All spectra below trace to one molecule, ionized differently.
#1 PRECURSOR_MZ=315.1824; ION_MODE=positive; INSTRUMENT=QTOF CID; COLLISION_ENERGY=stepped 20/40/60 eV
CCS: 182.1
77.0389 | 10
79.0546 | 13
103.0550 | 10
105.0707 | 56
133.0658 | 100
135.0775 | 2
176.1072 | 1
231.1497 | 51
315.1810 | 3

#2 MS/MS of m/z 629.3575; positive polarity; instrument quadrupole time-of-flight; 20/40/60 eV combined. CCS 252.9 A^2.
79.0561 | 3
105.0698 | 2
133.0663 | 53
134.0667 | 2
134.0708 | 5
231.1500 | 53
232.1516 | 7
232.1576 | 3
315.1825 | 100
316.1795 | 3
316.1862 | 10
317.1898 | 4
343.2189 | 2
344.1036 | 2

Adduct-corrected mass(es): 314.1751 from 315.1824 as [M+H]+; 314.1751 from 629.3575 as [2M+H]+.
Formula: C17H22N4O2
Fragments: from the [2M+H]+ precursor, 315.1825 C17H23N4O2+, 231.1500 C14H19N2O+, 133.0663 C9H9O+
Smiles: Cc1cc(C)cc(C(=O)N2CCN(Cc3nc(C)no3)CC2)c1
Name: 1-(3,5-dimethylbenzoyl)-4-[(3-methyl-1,2,4-oxadiazol-5-yl)methyl]piperazine
